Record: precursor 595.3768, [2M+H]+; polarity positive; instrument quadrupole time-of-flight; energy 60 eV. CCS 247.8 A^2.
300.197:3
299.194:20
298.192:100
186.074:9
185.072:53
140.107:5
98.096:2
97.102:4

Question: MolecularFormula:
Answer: C18H23N3O
Question: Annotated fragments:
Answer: 298.192 C18H24N3O+, 185.072 C11H9N2O+, 140.107 C8H14NO+, 97.102 C7H13+
Question: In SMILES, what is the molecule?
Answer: Cc1cc(C(=O)N2CCC(C)(C)CC2)ccc1-n1cccn1
Question: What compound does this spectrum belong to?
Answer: 4,4-dimethyl-1-[3-methyl-4-(1H-pyrazol-1-yl)benzoyl]piperidine
